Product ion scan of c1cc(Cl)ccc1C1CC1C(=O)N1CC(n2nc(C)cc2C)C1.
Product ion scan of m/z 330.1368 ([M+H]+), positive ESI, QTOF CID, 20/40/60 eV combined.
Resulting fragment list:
mass/charge|abundance|Annotation
97.076|227|C5H9N2+
109.076|133|C6H9N2+
115.055|335|C9H7+
116.062|291|C9H8+
123.092|54|C7H11N2+
125.016|30|C7H6Cl+
126.046|27|C10H6+
135.092|283|C8H11N2+
143.050|80|C10H7O+
144.057|1000|
151.031|43|C9H8Cl+
152.119|313|C8H14N3+
153.103|512|
161.015|47|C10H6Cl+
179.026|204|C10H8ClO+
234.068|40|C13H13ClNO+
330.138|349|C18H21ClN3O+
Collision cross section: 182.2
